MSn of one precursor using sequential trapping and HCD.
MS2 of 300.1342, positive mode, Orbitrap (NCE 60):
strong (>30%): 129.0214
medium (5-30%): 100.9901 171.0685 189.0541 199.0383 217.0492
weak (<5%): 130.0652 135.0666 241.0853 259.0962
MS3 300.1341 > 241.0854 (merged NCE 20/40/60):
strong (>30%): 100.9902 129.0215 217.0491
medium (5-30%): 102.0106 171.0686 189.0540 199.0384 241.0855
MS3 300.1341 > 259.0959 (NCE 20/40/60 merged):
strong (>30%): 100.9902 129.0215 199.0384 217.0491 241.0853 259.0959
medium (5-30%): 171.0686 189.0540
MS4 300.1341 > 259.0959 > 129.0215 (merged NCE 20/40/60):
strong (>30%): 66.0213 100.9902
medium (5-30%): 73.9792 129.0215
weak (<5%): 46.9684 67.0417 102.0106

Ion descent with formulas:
C11H19ClN7O+ -(CH5N3)-> C10H14ClN4O+
C11H19ClN7O+ -(C3H5)-> C8H14ClN7O+
{"adduct": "[M+H]+", "formula": "C11H18ClN7O", "smiles": "CCN(c1nc(N)c(C(=O)N=C(N)N)nc1Cl)C(C)C", "name": "EIPA"}
